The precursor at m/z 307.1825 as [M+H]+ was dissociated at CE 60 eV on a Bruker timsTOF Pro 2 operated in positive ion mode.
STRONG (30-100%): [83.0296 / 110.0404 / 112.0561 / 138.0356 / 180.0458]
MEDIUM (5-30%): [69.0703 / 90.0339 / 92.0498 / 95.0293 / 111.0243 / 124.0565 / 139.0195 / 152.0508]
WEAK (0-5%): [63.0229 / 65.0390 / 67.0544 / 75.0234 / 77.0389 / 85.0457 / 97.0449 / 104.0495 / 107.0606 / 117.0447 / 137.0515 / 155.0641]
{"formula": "C17H23FN2O2", "groups": "amide, benzene ring, aryl fluoride", "smiles": "CC(=O)Nc1ccc(F)c(C(=O)NCCCC2CCCC2)c1"}
